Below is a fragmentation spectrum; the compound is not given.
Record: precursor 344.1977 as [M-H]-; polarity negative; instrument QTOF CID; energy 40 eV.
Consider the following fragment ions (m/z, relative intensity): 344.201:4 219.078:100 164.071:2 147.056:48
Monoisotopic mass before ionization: 345.2052. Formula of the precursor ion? C19H26N3O3-. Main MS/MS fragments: 219.078 C11H11N2O3-; 147.056 C8H7N2O-. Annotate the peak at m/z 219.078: C11H11N2O3-. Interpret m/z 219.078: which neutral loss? C8H15N. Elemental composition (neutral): C19H27N3O3. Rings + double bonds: 8. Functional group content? amide; methoxy; urea; benzene ring; piperidine. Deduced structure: N(C(=O)COC)c1cccc(CNC(=O)N2CCCC3CCCC32)c1.
